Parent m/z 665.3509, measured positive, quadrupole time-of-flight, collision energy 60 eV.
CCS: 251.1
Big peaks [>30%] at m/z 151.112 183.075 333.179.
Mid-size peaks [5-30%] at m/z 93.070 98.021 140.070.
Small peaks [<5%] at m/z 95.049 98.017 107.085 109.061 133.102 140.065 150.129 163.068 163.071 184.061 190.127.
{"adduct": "[2M+H]+", "formula": "C16H23F3N2O2", "groups": "alcohol, urea, trifluoromethyl", "smiles": "O=C(NC(C1CC1)C(F)(F)F)NC12CC3CC(CC(O)(C3)C1)C2"}
